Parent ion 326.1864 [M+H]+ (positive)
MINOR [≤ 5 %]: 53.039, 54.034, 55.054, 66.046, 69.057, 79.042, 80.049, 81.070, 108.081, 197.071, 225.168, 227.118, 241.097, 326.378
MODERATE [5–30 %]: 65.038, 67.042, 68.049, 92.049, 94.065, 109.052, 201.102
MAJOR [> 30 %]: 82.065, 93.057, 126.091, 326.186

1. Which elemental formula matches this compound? C19H23N3O2
2. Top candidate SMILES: O=C(CCC1CCNC1)Nc1ccc(OCc2ccncc2)cc1
3. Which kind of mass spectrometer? Orbitrap ID-X, MSn scans merged into one pseudo-MS2
4. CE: stepped or merged NCE 20/30/40/60
